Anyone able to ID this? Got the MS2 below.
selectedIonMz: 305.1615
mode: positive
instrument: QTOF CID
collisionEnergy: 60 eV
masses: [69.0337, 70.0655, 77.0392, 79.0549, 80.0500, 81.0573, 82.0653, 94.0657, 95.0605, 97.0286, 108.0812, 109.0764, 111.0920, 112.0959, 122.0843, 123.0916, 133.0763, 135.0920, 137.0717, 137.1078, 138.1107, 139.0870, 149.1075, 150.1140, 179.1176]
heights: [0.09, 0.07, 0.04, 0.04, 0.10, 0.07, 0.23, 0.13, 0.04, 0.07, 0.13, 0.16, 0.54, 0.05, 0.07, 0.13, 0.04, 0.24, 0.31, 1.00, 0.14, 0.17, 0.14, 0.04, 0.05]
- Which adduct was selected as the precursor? [M+H]+
- Neutral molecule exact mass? 304.1535
- Precursor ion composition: C15H21N4O3+
- What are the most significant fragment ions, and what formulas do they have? 137.1078 C8H13N2+, 137.0717 C7H9N2O+, 111.0920 C6H11N2+
- what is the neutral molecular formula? C15H20N4O3
- Notes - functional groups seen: amide, pyrazole
- Which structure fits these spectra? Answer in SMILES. Cc1nn(C)c(C)c1C1OCCC1C(=O)Nc1cnoc1C
